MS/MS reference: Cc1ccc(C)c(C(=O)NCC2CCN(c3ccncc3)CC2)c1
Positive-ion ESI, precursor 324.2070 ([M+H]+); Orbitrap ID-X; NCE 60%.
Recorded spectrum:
79.041 6
79.054 7
80.049 3
93.057 2
94.052 3
103.054 4
105.070 60
107.060 11
108.068 15
120.068 4
121.076 3
123.080 24
133.065 100
161.107 3
175.123 7
